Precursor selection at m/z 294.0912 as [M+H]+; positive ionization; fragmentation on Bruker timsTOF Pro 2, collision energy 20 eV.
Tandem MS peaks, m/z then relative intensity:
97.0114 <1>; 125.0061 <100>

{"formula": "C13H15N3O3S", "precursor_ion": "C13H16N3O3S+", "fragments": "125.0061 C6H5OS+", "smiles": "Cc1noc(C2COCCN2C(=O)c2cscc2C)n1"}
